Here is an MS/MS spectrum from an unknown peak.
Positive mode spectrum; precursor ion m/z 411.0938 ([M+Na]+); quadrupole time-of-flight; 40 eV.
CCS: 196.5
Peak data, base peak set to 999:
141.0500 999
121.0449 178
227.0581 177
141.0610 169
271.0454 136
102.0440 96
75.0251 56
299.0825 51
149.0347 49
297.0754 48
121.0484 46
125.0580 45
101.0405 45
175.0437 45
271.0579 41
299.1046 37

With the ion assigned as [M+Na]+, the free molecule has mass 411.0938 - 22.9892 = 388.1046.
Taking C20H15F3N2O3 from the 166 candidates at 10 ppm (+2.8 ppm error, RDBE 13).
Main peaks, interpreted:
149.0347 C7H5N2O2+, loss of C13H10F3NaO
141.0500 C8H7F2+, loss of C12H8FN2NaO3
121.0449 C8H6F+, loss of C12H9F2N2NaO3
Annotated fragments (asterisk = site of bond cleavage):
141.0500 *C(C)c1c(F)cccc1F
What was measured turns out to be Cc1cc(=O)c(C(=O)OC(C)c2c(F)cccc2F)nn1-c1ccccc1F, i.e. C20H15F3N2O3.
